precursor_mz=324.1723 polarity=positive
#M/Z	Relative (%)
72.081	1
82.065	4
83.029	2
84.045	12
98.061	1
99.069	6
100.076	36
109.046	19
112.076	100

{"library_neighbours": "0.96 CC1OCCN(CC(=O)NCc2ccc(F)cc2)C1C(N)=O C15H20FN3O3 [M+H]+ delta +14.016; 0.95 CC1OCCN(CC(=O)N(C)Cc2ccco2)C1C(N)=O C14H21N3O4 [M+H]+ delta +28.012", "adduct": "[M+H]+", "candidate_formulas": "C18H26ClNO2 (-0.6 ppm), C16H22FN3O3 (+1.6 ppm), C11H23ClFN7O (+4.2 ppm), C11H20F3N7O (-9.7 ppm), C12H18FN9O (+9.9 ppm); 28 CHNOPSFCl formulas within 10 ppm", "formula": "C16H22FN3O3", "precursor_ion": "C16H23FN3O3+", "fragments": "112.076 C6H10NO+; 109.046 C7H6F+; 100.076 C5H10NO+; 99.069 C5H9NO+; 84.045 C4H6NO+; 82.065 C5H8N+", "diagnostic_ions": "109.046 = fluorobenzyl; 100.076 = methylene-morpholinium", "smiles": "CC1OCCN(CC(=O)N(C)Cc2ccc(F)cc2)C1C(N)=O", "instrument": "Bruker timsTOF Pro 2", "collision_energy": "60 eV", "ccs": "173.9"}
